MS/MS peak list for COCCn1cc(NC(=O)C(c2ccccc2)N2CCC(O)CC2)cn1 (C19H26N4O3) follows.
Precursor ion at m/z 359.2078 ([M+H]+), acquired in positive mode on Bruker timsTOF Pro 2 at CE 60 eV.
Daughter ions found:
Strong: m/z 91.0548,190.1233
Medium: m/z 94.0405,130.0662,152.0828,170.0737,172.0875,230.1297
